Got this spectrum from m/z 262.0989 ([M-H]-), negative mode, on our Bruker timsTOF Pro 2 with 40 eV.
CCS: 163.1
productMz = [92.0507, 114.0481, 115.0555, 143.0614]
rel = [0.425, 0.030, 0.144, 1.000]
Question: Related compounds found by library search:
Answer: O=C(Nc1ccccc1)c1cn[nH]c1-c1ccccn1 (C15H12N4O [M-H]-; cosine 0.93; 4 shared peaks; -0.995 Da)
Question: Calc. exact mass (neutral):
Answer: 263.1059
Question: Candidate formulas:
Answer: C16H13N3O (+1.2 ppm), C8H14F5N3O (+1.8 ppm), C15H18ClNO (-5.8 ppm), C8H17F4N3S (-6.7 ppm); 15 CHNOPSFCl formulas within 10 ppm
Question: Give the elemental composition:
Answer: C16H13N3O
Question: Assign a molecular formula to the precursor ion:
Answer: C16H12N3O-
Question: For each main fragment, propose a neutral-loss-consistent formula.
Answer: 143.0614 C9H7N2-, 92.0507 C6H6N-
Question: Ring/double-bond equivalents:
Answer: 12
Question: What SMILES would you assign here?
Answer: O=C(Nc1ccccc1)c1c[nH]nc1-c1ccccc1
